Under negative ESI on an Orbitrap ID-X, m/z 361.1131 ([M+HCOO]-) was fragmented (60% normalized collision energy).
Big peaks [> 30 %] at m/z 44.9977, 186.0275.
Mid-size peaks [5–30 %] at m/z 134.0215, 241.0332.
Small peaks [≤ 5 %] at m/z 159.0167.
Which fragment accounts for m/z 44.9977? CHO2-
Write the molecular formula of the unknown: C13H15F3N4O2
Please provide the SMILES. FC(F)(F)c1ccn2c(CNC(=O)OC(C)(C)C)nnc2c1
State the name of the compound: tert-butyl n-{[7-(trifluoromethyl)-[1,2,4]triazolo[4,3-a]pyridin-3-yl]methyl}carbamate
